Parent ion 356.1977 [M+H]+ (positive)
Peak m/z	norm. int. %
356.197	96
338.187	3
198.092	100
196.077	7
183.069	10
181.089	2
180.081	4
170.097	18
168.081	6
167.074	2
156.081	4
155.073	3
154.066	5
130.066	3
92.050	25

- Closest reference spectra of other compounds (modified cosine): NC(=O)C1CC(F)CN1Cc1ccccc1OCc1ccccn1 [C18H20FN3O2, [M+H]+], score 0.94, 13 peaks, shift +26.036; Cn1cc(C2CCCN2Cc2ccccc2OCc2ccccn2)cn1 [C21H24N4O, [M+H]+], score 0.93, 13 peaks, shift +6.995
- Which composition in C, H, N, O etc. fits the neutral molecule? C20H25N3O3
- Which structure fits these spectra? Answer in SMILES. NC(=O)CC1(O)CCCN(Cc2ccccc2OCc2ccccn2)C1
- Instrument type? Bruker timsTOF Pro 2
- Energy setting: stepped 20/40/60 eV
- Collision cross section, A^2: 178.8
